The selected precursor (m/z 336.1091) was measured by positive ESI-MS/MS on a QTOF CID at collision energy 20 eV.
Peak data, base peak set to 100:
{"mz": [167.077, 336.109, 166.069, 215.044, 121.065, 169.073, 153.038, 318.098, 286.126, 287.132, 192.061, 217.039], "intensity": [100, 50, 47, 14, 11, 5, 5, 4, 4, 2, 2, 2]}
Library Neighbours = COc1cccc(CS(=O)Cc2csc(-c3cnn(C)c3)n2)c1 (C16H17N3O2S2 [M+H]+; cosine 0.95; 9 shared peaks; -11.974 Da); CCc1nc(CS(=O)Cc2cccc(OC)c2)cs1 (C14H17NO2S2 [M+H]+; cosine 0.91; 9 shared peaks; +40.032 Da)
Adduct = [M+H]+
Formula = C17H21NO2S2
Fragments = 318.098 C17H20NOS2+; 215.044 C9H13NOS2+; 167.077 C9H13NS+; 166.069 C9H12NS+; 153.038 C8H9OS+; 121.065 C8H9O+
Smiles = COc1cccc(CS(=O)Cc2csc(C3CCCC3)n2)c1
